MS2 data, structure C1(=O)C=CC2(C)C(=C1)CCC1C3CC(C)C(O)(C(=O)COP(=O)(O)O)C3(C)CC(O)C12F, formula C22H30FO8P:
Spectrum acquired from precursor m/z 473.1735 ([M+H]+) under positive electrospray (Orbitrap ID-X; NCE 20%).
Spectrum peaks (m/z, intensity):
moderate (5-30%): m/z 171.0806 307.1692 435.1566
major (30-100%): m/z 147.0805 161.0961 185.0963 187.0755 227.1431 237.1274 277.1587 291.1744 301.1588 309.1848 319.1692 337.1797 355.1898
